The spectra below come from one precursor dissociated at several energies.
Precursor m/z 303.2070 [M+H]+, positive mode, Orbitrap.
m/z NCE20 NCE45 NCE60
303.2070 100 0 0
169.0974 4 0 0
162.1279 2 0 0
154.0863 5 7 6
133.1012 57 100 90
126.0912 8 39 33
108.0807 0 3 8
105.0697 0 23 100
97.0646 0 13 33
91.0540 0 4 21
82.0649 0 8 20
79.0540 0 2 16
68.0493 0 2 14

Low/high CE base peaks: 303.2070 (C18H27N2O2+) / 105.0697 (C8H9+).
1. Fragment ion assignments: 133.1012 C10H13+; 126.0912 C7H12NO+; 105.0697 C8H9+; 97.0646 C6H9O+; 91.0540 C7H7+; 82.0649 C5H8N+; 79.0540 C6H7+; 68.0493 C4H6N+
2. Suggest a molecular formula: C18H26N2O2
3. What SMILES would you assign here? CC(C)c1ccc(CNC(=O)C23CCOCC2CNC3)cc1
